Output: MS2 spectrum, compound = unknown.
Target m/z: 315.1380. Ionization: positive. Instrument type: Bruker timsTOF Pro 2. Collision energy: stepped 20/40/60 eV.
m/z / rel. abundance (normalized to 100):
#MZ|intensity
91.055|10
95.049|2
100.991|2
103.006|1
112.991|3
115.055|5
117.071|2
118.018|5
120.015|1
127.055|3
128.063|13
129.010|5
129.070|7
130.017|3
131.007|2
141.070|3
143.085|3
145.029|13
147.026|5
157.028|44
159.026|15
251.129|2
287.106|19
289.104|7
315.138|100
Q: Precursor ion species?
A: [M+H]+
Q: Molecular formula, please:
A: C17H19ClN4
Q: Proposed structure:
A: Nc1ncnc(N2CC(c3ccccc3)C3(CCC3)C2)c1Cl
